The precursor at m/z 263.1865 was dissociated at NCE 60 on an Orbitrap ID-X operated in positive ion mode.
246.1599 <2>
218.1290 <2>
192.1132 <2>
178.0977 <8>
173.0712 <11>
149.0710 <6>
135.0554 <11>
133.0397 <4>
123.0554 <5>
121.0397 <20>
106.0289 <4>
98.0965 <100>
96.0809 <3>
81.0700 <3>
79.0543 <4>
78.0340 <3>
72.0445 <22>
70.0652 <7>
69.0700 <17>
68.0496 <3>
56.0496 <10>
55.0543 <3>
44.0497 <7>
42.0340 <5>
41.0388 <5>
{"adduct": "[M+H]+", "formula": "C14H22N4O", "precursor_ion": "C14H23N4O+", "smiles": "CN(C)C(=O)c1ccc(N2CCC(CCN)C2)nc1"}
